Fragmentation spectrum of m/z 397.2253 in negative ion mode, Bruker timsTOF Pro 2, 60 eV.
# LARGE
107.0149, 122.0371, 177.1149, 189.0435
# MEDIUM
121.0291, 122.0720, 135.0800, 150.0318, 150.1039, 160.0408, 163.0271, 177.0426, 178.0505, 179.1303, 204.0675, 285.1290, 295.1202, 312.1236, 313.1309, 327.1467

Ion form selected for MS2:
[M-H]-
Chemical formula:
C22H30N4O3
2D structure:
CCc1nc(C2CCN(C(=O)c3ccc(OC4CCCC4)c(OC)c3)CC2)n[nH]1
